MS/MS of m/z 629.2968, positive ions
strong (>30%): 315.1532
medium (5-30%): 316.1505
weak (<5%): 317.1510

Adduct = [2M+H]+
Formula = C15H20F2N2O3
Instrument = Bruker timsTOF Pro 2
Collision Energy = 20 eV
Ccs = 245.4
